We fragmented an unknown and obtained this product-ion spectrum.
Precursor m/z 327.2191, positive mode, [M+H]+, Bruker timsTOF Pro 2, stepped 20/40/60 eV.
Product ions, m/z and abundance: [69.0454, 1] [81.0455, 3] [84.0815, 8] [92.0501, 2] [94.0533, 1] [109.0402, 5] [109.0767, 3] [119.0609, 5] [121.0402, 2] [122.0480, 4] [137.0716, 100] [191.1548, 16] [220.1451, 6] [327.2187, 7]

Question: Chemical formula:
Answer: C19H26N4O
Question: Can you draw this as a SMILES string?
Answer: Cc1cccc(NC2CCN(C(=O)c3cn[nH]c3C(C)C)CC2)c1
Question: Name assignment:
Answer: N-(3-methylphenyl)-1-[5-(propan-2-yl)-1H-pyrazole-4-carbonyl]piperidin-4-amine
